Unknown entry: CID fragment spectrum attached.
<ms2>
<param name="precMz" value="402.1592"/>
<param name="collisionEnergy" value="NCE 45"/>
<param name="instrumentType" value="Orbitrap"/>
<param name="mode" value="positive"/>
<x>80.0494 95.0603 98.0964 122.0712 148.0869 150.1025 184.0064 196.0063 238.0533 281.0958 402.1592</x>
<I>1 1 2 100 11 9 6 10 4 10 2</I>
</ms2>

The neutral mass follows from [M+H]+ as 402.1592 - 1.0073 = 401.1519 Da.
Of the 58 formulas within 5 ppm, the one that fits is C19H23N5O3S (-0.6 ppm, RDBE 11).
What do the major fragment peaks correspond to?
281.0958 C13H17N2O3S+, loss of C6H7N3
196.0063 C8H6NO3S+, loss of C11H18N4
150.1025 C8H12N3+, loss of C11H12N2O3S
148.0869 C8H10N3+, loss of C11H14N2O3S
122.0712 C6H8N3+, loss of C13H16N2O3S
The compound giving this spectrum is Ipsapirone, C19H23N5O3S, SMILES O=C1c2ccccc2S(=O)(=O)N1CCCCN1CCN(c2ncccn2)CC1.
